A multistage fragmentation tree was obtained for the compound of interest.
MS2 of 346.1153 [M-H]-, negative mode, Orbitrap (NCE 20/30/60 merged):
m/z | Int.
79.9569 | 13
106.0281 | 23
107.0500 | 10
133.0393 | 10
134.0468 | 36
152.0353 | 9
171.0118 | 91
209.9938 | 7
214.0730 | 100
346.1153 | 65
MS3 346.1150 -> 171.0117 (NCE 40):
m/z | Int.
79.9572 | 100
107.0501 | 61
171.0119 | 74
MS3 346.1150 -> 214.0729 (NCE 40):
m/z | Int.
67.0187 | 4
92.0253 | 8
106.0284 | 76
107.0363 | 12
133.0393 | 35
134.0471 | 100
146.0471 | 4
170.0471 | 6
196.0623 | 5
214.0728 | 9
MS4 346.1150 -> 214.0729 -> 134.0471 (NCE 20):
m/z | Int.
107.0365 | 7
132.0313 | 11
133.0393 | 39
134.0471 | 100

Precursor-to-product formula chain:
C15H16N5O5- -(C5H8O4)-> C10H8N5O- -(C5H4O)-> C5H4N5-
Which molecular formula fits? C15H17N5O5
So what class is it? Nucleosides, nucleotides, and analogues / Purine nucleosides
What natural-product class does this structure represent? Alkaloids > Pseudoalkaloids > Purine alkaloids
Putative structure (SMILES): c1nc2c(NCc3ccco3)ncnc2n1C1OC(CO)C(O)C1O
What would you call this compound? Kinetin riboside
Most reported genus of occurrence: Cocos
